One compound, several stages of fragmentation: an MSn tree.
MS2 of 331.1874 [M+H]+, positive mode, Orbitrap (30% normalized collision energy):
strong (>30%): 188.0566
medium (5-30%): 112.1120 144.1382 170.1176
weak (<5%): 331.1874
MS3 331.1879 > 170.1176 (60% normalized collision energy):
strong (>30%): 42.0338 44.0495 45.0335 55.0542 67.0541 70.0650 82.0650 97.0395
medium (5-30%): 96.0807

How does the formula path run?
C16H23N6O2+ -(C7H7N5)-> C9H16NO2+
What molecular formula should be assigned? C16H22N6O2. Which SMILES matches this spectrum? COCC1(C)CCN(C(=O)Nc2cnn(-c3ncccn3)c2)CC1.
